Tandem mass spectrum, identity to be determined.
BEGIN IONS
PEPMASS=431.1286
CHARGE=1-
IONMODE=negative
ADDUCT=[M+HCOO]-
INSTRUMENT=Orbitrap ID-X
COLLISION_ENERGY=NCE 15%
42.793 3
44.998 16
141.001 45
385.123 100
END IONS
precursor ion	C21H23N2O6S-
neutral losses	CH2O2 (formic acid from the adduct) to 385.123
formula	C20H22N2O4S
groups	amide, sulfone, benzene ring
smiles	CN(C)C(=O)c1cccc(C(=O)NC2CC(S(=O)(=O)c3ccccc3)C2)c1
name	N1,N1-dimethyl-N3-[(1r,3r)-3-(benzenesulfonyl)cyclobutyl]benzene-1,3-dicarboxamide
